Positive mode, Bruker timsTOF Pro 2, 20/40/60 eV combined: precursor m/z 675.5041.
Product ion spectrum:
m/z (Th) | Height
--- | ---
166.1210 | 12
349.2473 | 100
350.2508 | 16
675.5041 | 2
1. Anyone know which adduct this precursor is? [2M+Na]+
2. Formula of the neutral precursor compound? C18H34N2O3
3. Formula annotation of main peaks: 349.2473 C18H34N2NaO3+, 166.1210 C8H17NNaO+
4. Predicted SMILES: CC(C)OC1CCC(NC(=O)N(C)CC2CCCCC2O)CC1
5. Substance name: 1-[(2-hydroxycyclohexyl)methyl]-1-methyl-3-[4-(propan-2-yloxy)cyclohexyl]urea
